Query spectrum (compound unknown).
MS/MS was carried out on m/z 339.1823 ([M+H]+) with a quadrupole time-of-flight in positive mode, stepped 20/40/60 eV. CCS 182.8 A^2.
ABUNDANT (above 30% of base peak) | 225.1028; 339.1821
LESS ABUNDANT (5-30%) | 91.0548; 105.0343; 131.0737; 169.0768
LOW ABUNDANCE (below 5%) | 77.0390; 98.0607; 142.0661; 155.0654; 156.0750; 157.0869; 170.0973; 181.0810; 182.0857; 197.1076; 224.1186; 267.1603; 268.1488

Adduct [M+H]+ -> M = 339.1823 - 1.0073 = 338.1750 Da
Only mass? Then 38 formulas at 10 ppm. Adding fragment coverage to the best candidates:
C19H22N4O2 +2.2 ppm, 96%
C9H20F2N10O2 +3.4 ppm, 93%
C12H19FN10O +6.8 ppm, 98%
Tie-break: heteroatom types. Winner C19H22N4O2 (+2.2 ppm, RDBE 11); runner-up C12H19FN10O needs more element kinds.
Fragment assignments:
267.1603 C16H19N4+, loss of C3H4O2
225.1028 C14H13N2O+, loss of C5H10N2O
197.1076 C13H13N2+, loss of C6H10N2O2
169.0768 C11H9N2+, loss of C8H14N2O2
98.0607 C5H8NO+, loss of C14H15N3O
91.0548 C7H7+, loss of C12H16N4O2
77.0390 C6H5+, loss of C13H18N4O2; phenyl
Spectrum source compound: Cc1ccc(-n2nc(C(=O)N3CCNC(=O)CC3)c3c2CCC3)cc1, C19H22N4O2.
Exact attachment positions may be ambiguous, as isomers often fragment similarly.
